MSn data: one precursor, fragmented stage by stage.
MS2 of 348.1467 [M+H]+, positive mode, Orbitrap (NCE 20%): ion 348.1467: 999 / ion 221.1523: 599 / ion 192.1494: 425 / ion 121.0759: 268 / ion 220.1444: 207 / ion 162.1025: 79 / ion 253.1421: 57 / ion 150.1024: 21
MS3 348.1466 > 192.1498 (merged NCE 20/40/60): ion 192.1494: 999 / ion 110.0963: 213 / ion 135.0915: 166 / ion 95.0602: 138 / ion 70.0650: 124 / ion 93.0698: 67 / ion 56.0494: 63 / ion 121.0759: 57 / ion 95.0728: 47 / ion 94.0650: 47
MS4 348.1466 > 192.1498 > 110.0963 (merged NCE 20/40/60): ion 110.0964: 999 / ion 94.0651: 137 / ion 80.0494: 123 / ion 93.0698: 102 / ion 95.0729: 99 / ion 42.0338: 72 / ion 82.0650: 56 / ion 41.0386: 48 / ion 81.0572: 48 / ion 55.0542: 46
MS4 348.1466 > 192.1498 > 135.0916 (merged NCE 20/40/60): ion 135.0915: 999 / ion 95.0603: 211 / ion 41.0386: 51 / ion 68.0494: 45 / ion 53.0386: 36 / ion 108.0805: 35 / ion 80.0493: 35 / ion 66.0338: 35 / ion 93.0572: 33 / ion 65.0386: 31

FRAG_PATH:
C18H23ClN3O2+ -(C7H5ClO2)-> C11H18N3+ -(C4H6N2)-> C7H12N+
C18H23ClN3O2+ -(C7H5ClO2)-> C11H18N3+ -(C3H7N)-> C8H11N2+
Which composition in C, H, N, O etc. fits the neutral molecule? C18H22ClN3O2. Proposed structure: Cc1cnn(CC2CN(C(=O)C(C)(C)Oc3ccc(Cl)cc3)C2)c1. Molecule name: 2-(4-chlorophenoxy)-2-methyl-1-{3-[(4-methyl-1H-pyrazol-1-yl)methyl]azetidin-1-yl}propan-1-one.
